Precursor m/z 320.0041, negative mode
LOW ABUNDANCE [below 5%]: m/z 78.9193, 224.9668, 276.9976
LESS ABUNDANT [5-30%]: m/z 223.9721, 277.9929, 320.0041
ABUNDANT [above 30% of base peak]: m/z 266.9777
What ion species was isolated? [M-H]-. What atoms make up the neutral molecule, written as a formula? C13H12BrN3O2. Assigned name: 3-[(4R)-4-(3-bromophenyl)-2,6-dioxo-1,3-diazinan-1-yl]propanenitrile. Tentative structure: N#CCCN1C(=O)CC(c2cccc(Br)c2)NC1=O. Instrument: Bruker timsTOF Pro 2. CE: 20 eV. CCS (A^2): 164.5.
